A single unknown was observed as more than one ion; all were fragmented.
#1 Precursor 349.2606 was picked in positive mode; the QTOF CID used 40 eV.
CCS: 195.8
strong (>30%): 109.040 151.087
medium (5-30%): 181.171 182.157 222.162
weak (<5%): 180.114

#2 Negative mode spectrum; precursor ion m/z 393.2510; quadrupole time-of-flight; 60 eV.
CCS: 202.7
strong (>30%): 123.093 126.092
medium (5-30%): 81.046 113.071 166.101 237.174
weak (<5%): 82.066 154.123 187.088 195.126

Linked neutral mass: 348.2533 from 349.2606 as [M+H]+, 348.2528 from 393.2510 as [M+HCOO]-
- Molecular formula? C19H32N4O2
- Major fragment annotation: from the [M+H]+ precursor, 222.162 C12H20N3O+; 181.171 C11H21N2+; 151.087 C8H11N2O+; 109.040 C5H5N2O+
- Identify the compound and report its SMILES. Cc1nn(C(C)C)cc1C(=O)NC(C)C(C)NC(=O)C1CCCCC1
